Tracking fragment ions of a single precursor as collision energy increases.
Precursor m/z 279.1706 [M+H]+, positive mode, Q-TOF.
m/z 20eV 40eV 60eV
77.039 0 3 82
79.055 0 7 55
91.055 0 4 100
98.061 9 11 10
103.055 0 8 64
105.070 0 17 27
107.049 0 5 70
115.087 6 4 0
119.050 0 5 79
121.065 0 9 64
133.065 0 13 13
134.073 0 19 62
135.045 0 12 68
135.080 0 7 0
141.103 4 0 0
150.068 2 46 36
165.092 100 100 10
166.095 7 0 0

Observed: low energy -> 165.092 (C10H13O2+) base peak; high energy -> 91.055 (C7H7+) base peak.
fragments	165.092 C10H13O2+, 150.068 C9H10O2+, 135.045 C8H7O2+, 134.073 C9H10O+, 133.065 C9H9O+, 121.065 C8H9O+, 119.050 C8H7O+, 107.049 C7H7O+
formula	C15H22N2O3
smiles	COc1ccc(C(C)NC(=O)N2CCCC2)cc1OC
